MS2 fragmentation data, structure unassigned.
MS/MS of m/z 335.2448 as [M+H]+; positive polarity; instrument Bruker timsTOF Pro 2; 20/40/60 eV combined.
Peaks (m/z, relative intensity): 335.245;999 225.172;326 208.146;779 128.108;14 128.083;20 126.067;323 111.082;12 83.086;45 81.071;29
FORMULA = C18H30N4O2
SMILES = Cn1nc(CC2CCCCC2NC(=O)C2CC(C)(C)C2)n(C)c1=O
